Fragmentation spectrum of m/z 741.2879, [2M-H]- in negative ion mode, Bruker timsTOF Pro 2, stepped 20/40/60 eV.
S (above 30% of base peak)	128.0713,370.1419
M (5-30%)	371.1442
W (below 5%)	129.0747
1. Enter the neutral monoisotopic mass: 371.1481
2. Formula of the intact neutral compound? C19H21N3O5
3. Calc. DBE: 11
4. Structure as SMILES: C1CC(C(=O)O)CN(C(=O)Nc2ccc(Oc3ccc(OC)cc3)nc2)C1
